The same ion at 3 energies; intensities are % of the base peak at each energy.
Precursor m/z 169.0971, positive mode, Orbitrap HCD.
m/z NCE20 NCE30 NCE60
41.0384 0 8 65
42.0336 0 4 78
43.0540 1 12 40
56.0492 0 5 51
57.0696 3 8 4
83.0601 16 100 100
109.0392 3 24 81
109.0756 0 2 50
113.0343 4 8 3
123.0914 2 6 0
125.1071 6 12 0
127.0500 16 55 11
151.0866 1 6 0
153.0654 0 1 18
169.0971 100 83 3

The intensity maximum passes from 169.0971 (C8H13N2O2+) at low energy to 83.0601 (C4H7N2+) at high energy.
{"adduct": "[M+H]+", "fragments": "153.0654 C7H9N2O2+; 127.0500 C5H7N2O2+; 125.1071 C7H13N2+; 109.0756 C6H9N2+; 109.0392 C5H5N2O+; 83.0601 C4H7N2+; 43.0540 C3H7+; 41.0384 C3H5+", "formula": "C8H12N2O2", "smiles": "CC(C)c1c(C(=O)O)cnn1C", "name": "1-methyl-5-(propan-2-yl)-1H-pyrazole-4-carboxylic acid"}
